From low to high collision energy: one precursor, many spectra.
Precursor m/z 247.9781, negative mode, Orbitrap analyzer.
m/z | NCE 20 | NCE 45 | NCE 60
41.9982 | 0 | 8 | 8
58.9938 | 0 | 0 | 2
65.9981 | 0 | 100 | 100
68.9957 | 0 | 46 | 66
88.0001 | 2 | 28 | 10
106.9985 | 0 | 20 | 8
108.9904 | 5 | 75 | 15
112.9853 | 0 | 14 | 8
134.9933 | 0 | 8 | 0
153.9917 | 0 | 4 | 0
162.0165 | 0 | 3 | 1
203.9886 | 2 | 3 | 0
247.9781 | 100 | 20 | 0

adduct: [M-H]-
fragments: 106.9985 C3F3N-, 68.9957 CF3-, 65.9981 C3NO-
formula: C6HF6NO3
smiles: O=C(O)c1c(C(F)(F)F)noc1C(F)(F)F
